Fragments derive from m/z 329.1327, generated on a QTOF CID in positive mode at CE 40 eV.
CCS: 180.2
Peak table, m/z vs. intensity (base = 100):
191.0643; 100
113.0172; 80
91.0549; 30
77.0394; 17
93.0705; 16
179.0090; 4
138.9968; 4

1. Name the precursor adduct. [M+H]+
2. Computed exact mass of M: 328.1245
3. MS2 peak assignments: 191.0643 C10H11N2S+; 138.9968 C5H3N2OS+; 113.0172 C4H5N2S+; 93.0705 C7H9+; 91.0549 C7H7+; 77.0394 C6H5+
4. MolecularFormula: C18H20N2O2S
5. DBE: 10
6. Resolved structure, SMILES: O=C(Nc1nc(Cc2ccccc2)cs1)C1CC12CCOCC2
7. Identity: N-(4-benzyl-1,3-thiazol-2-yl)-6-oxaspiro[2.5]octane-1-carboxamide
